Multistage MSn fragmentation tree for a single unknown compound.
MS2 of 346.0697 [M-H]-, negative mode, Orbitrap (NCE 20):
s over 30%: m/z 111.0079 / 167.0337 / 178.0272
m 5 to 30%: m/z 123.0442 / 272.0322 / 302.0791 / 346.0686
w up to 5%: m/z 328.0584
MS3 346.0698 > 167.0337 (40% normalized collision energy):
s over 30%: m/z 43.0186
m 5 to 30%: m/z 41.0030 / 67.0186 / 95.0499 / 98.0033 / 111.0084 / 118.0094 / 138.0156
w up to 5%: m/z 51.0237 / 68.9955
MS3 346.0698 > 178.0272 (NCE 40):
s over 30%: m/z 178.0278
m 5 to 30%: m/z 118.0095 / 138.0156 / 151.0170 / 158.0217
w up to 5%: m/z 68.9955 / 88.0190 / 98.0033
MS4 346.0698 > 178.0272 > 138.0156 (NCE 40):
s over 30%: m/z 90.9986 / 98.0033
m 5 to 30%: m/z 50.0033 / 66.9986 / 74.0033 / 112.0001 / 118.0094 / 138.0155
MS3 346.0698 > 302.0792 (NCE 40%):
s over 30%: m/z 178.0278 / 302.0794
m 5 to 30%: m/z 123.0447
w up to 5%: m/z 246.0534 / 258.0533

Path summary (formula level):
C15H12F4NO4- -(CO2)-> C14H12F4NO2-
Question: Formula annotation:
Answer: C15H13F4NO4
Question: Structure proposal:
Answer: O=C(O)C1C2CCC(O2)C1C(=O)Nc1ccc(F)c(C(F)(F)F)c1
